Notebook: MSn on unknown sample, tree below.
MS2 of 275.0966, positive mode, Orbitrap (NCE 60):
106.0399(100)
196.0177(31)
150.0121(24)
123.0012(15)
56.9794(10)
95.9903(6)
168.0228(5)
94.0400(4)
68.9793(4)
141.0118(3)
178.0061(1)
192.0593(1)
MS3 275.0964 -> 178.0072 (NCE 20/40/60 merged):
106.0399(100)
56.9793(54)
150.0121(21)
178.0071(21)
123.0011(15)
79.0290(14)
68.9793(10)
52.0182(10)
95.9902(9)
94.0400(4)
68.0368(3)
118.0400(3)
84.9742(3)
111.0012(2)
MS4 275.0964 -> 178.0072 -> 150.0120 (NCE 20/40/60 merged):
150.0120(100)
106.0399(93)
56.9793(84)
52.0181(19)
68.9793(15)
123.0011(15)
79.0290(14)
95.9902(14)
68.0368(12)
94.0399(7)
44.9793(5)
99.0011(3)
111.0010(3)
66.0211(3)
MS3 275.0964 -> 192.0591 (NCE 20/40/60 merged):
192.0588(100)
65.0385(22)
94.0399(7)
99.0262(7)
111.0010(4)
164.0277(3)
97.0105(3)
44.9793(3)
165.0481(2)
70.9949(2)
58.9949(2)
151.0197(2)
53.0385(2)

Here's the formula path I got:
C13H15N4OS+ -(C6H11N)-> C7H4N3OS+ -(CO)-> C6H4N3S+
What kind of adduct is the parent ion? [M+H]+. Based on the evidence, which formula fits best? C13H14N4OS. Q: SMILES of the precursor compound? C=CCN(C(=O)c1csc(-c2cnc[nH]2)n1)C1CC1.
